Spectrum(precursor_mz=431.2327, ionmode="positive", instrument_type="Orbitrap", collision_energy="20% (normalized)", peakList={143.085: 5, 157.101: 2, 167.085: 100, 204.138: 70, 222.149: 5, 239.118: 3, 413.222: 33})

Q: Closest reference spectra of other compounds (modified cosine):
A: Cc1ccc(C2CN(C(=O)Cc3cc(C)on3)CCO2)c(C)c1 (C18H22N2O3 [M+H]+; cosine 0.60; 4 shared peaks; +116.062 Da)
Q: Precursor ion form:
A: [M+H]+
Q: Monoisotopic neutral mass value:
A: 430.2256
Q: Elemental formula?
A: C27H30N2O3
Q: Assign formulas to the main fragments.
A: 413.222 C27H29N2O2+, 204.138 C13H18NO+, 167.085 C13H11+
Q: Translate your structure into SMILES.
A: O=C(NCC(O)(c1ccccc1)C1CCOCC1)NC(c1ccccc1)c1ccccc1
